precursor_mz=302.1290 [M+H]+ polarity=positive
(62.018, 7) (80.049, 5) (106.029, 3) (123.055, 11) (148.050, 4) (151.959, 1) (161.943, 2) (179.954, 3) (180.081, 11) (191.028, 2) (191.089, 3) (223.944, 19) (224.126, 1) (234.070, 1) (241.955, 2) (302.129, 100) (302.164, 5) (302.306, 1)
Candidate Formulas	C19H15N3O (+0.7 ppm), C11H25ClNO4P (+2.5 ppm), C9H24N3O4PS (-2.6 ppm), C7H18F2N7O2P (-3.5 ppm), C17H20NO2P (-4.8 ppm); 18 CHNOPSFCl formulas within 5 ppm
Formula	C19H15N3O
Rdbe	14
Smiles	O=C(NN=Cc1ccc2c3c(cccc13)CC2)c1cccnc1
Instrument	Orbitrap ID-X
Collision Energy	NCE 20%
